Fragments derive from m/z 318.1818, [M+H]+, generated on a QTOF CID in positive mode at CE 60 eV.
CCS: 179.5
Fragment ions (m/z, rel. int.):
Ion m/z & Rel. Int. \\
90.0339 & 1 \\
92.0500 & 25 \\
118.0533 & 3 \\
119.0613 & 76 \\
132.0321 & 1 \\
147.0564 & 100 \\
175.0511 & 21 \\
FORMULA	C17H23N3O3
SMILES	CC(C)CC1COCCN1C(=O)c1ccc2c(c1)[nH]c(=O)n2C
